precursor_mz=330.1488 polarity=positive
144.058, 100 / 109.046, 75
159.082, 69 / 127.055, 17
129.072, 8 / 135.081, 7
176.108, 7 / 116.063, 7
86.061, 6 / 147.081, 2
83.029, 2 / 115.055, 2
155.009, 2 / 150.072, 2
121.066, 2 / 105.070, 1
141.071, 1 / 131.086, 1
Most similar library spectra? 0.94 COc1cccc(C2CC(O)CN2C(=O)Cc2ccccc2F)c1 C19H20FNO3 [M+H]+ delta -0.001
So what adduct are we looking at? [M+H]+
Candidate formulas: C17H22F3NS (-3.0 ppm), C19H20FNO3 (-3.6 ppm), C16H24ClNO4 (+6.5 ppm); 48 CHNOPSFCl formulas within 10 ppm
Elemental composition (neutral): C19H20FNO3
Determine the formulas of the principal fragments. 109.046 C7H6F+, 86.061 C4H8NO+
SMILES: COc1cccc(C2CC(O)CN2C(=O)Cc2cccc(F)c2)c1
Instrument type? Bruker timsTOF Pro 2
Energy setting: 40 eV
Collision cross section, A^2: 176.9
